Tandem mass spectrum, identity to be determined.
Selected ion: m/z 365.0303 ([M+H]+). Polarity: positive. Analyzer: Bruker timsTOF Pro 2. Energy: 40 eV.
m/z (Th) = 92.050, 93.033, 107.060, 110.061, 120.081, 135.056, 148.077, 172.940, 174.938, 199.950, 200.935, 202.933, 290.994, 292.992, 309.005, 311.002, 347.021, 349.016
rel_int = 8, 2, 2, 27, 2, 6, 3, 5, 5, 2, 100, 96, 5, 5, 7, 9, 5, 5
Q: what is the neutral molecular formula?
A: C16H14BrFN2O2
Q: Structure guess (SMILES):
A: CCC(=O)Nc1cccc(NC(=O)c2ccc(F)cc2Br)c1
